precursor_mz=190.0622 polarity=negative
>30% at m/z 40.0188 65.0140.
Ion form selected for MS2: [M-H]-. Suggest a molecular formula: C9H9N3O2. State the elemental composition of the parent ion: C9H8N3O2-. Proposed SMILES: Cn1cccc1-c1cc(C(=O)O)[nH]n1. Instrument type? Orbitrap ID-X. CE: 60% (normalized).
